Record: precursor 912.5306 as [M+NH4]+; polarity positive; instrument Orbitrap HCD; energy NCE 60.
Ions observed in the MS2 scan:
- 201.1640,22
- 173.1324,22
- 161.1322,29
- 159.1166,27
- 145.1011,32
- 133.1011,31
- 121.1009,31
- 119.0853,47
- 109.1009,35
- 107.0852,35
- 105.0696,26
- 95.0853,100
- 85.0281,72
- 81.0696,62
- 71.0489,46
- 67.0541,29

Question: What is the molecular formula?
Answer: C47H74O16
Question: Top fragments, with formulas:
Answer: 85.0281 C4H5O2+; 81.0696 C6H9+; 71.0489 C4H7O+
Question: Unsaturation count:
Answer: 11
Question: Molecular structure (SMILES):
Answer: CC1OC(OC2C(O)C(C(=O)O)OC(OC3CCC4(C)C(CCC5(C)C4C=CC4=C6CC(C)(C)CC(O)C6(C)CCC45C)C3(C)C)C2OC2OCC(O)C(O)C2O)C(O)C(O)C1O
Question: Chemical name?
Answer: challenge-149
